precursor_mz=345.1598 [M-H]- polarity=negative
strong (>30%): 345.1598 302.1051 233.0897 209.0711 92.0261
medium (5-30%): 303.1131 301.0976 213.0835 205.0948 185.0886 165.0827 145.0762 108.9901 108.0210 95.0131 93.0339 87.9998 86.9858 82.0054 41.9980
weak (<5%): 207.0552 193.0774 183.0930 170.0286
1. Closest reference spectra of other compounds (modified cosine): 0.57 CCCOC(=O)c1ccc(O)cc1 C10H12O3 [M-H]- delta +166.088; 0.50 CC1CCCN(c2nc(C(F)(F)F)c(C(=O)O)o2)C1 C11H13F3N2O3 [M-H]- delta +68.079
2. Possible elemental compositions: C12H28F2N4OS2 (-0.5 ppm), C14H26N4O4S (-1.2 ppm), C15H27FN4S2 (+2.8 ppm), C22H22N2O2 (-3.0 ppm), C11H27FN4O5S (-4.5 ppm); 25 CHNOPSFCl formulas within 5 ppm
3. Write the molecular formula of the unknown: C22H22N2O2
4. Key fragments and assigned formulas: 303.1131 C19H15N2O2-; 302.1051 C19H14N2O2-; 301.0976 C19H13N2O2-; 209.0711 C13H9N2O-; 92.0261 C6H4O-
5. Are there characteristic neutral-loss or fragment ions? 41.9980 = cyanate
6. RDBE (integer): 13
7. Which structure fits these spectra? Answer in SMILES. CCCOc1cccc(C(=O)Nc2ccc(Cc3ccncc3)cc2)c1
8. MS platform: Orbitrap ID-X
9. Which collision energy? NCE 45
